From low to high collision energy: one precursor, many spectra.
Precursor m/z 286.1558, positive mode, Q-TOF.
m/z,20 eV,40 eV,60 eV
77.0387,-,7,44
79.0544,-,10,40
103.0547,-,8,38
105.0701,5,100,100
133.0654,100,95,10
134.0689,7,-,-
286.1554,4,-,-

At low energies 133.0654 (C9H9O+) dominates the spectrum; 105.0701 (C8H9+) does so at high energies.
Adduct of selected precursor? [M+H]+. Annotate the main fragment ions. 133.0654 C9H9O+, 105.0701 C8H9+, 103.0547 C8H7+, 77.0387 C6H5+. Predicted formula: C16H19N3O2. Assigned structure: c1(C)noc(C2CCN(C(=O)c3cccc(C)c3C)C2)n1.
